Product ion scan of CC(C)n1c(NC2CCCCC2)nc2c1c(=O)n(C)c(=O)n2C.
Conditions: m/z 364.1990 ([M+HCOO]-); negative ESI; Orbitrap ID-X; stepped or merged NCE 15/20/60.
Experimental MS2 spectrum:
dominant [above 30% of base peak] at m/z 276.1459, 318.1935.
intermediate [5-30%] at m/z 44.9977, 193.0597, 232.0831, 246.0988, 275.1380.
minor [below 5%] at m/z 194.0676.
